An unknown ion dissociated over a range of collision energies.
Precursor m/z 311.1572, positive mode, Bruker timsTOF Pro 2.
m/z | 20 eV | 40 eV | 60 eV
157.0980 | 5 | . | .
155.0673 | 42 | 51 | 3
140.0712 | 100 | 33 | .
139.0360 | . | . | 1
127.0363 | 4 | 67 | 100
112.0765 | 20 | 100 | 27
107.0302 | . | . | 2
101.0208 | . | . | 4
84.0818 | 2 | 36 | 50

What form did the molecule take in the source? [M+H]+. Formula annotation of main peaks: 155.0673 C9H9F2+, 140.0712 C7H10NO2+, 112.0765 C6H10NO+, 84.0818 C5H10N+. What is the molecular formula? C16H20F2N2O2. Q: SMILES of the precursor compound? O=C(CN1CCCCC1=O)NC(C)(C)c1ccc(F)c(F)c1. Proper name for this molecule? N-[2-(3,4-difluorophenyl)propan-2-yl]-2-(2-oxopiperidin-1-yl)acetamide.
